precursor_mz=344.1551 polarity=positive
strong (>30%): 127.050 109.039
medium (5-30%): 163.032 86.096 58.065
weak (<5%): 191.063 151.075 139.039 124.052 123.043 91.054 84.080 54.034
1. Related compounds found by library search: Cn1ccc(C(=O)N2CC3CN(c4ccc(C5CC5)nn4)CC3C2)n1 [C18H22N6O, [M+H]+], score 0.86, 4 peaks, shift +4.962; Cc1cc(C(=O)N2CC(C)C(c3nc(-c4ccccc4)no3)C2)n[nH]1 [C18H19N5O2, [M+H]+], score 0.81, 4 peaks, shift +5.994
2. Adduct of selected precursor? [M+H]+
3. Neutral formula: C17H21N5OS
4. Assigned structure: CN(C)CCCN(C(=O)c1ccn(C)n1)c1nc2ccccc2s1
5. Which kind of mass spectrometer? Orbitrap ID-X
6. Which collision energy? 60% (normalized)
